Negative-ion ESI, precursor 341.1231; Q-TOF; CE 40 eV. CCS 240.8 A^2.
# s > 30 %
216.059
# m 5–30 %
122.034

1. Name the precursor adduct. [M-H]-
2. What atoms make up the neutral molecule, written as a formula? C15H17F3N4O2
3. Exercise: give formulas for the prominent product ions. 216.059 C8H8F2N3O2-; 122.034 C5H4N3O-
4. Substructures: alcohol; urea; benzene ring; pyrazole; aryl fluoride
5. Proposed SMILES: Cc1cc(NC(=O)N(CCO)CC(F)F)nn1-c1cccc(F)c1
